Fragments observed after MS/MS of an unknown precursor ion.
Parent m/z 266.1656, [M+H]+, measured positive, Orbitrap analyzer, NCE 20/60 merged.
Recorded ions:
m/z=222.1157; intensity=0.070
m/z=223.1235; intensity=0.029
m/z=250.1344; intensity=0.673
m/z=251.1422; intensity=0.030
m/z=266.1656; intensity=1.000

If [M+H]+ is correct, the neutral compound is 266.1656 - 1.0073 = 265.1583 Da.
Candidate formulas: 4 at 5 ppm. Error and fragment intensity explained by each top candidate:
C17H19N3 +1.6 ppm, 100%
C14H20FN3O -2.7 ppm, 0%
C7H17F2N9 +3.1 ppm, 100%
C9H23N5O2S +4.1 ppm, 4%
Result: C17H19N3 (+1.6 ppm, RDBE 10). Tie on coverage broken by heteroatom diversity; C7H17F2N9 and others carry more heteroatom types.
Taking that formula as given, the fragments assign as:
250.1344 C16H16N3+, loss of CH4
222.1157 C15H14N2+, loss of C2H6N
Matched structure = Acridine orange, C17H19N3, CN(C)c1ccc2cc3ccc(N(C)C)cc3nc2c1
